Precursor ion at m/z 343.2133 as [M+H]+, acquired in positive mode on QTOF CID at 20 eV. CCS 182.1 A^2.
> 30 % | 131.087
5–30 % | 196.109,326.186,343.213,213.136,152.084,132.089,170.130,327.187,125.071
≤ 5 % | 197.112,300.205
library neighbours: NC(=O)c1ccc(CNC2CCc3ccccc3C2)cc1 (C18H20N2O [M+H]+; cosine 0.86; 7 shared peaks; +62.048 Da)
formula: C19H26N4O2
precursor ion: C19H27N4O2+
smiles: O=C(NCc1ccc2c(c1)CCC2)N1CCC(N2CCNC2=O)CC1
